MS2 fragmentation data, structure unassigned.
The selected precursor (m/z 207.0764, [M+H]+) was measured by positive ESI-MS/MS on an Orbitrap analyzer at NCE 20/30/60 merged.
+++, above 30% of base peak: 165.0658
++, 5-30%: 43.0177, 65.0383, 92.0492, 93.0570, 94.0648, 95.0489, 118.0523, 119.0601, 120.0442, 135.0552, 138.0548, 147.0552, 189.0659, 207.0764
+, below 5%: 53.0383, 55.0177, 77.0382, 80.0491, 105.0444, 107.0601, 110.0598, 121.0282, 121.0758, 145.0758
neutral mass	206.0691
precursor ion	C10H11N2O3+
fragments	165.0658 C8H9N2O2+; 147.0552 C8H7N2O+; 94.0648 C6H8N+
formula	C10H10N2O3
rdbe	7
groups	carboxylic acid, lactam, aniline nitrogen, benzene ring
name	4-oxo-2,3,4,5-tetrahydro-1H-1,5-benzodiazepine-7-carboxylic acid
smiles	O=C1CCNc2ccc(C(=O)O)cc2N1
